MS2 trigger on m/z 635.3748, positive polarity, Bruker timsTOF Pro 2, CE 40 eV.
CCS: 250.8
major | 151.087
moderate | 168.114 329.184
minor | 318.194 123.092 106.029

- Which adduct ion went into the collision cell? [2M+Na]+
- Formula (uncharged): C17H26N2O3
- State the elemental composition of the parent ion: C34H52N4NaO6+
- Double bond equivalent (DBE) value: 6
- Tentative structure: C1(C)CC(NC(=O)NCCOc2c(C)cccc2C)CCO1
